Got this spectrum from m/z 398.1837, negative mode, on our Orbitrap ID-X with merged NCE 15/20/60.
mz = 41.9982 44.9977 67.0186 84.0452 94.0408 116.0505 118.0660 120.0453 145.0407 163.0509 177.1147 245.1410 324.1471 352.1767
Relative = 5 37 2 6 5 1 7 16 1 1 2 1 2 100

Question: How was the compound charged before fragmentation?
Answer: [M+HCOO]-
Question: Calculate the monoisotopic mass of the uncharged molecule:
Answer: 353.1852
Question: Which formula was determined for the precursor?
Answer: C20H24N5O4-
Question: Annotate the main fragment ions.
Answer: 352.1767 C19H22N5O2-; 120.0453 C7H6NO-; 118.0660 C8H8N-; 94.0408 C4H4N3-; 84.0452 C4H6NO-; 41.9982 CNO-
Question: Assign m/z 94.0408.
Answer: C4H4N3-
Question: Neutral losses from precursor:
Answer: CH2O2 (formic acid from the adduct) to 352.1767
Question: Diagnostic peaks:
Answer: 41.9982 = cyanate
Question: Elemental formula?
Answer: C19H23N5O2
Question: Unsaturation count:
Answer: 11
Question: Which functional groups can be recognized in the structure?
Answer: amide; aniline nitrogen; pyridine; piperidine
Question: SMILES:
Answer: O=C(NC1CCCN(c2cccnn2)C1)C1CCOC1c1cccnc1
